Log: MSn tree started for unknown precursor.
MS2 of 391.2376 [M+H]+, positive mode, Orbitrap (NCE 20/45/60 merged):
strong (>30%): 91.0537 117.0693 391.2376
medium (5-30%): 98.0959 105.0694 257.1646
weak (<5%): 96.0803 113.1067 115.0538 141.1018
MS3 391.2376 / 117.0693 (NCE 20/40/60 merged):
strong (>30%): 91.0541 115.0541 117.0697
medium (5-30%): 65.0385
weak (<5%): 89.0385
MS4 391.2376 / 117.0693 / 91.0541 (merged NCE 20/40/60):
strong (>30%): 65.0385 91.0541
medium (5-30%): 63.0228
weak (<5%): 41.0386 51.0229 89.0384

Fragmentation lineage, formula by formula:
C25H31N2O2+, minus C16H22N2O2 gives C9H9+, minus C2H2 gives C7H7+
- Neutral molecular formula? C25H30N2O2
- Tentative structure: CCC(CC)(C1=NC(Cc2ccccc2)CO1)C1=NC(Cc2ccccc2)CO1
